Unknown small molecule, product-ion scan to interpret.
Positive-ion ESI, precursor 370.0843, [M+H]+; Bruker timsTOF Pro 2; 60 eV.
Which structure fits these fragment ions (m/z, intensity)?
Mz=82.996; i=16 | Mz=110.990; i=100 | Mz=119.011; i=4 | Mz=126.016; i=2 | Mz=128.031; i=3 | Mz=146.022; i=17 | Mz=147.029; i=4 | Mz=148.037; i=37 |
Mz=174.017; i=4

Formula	C16H14F3N3O2S
Smiles	n1ccc(C(=O)N2CCN(C(=O)c3ccsc3)CC2)c(C(F)(F)F)c1
